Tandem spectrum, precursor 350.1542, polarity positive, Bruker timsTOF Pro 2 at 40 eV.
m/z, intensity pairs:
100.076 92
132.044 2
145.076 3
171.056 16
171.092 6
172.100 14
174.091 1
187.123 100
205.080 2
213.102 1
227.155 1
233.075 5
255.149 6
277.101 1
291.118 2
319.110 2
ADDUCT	[M+H]+
FORMULA	C17H23N3O3S
SMILES	c1(-n2ccnc2S(=O)(=O)CCCC(=O)NC)ccc(C(C)C)cc1
